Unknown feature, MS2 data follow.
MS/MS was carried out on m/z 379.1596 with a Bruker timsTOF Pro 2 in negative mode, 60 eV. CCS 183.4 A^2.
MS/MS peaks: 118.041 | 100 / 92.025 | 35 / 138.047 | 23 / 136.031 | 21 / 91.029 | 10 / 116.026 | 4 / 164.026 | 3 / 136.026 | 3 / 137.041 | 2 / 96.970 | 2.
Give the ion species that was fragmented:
[M+HCOO]-
What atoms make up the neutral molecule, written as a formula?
C14H21F3N4O2
Structural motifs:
urea, morpholine, imidazole, trifluoromethyl
What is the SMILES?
CCC1CN(C(=O)NCc2nccn2CC(F)(F)F)CC(C)O1
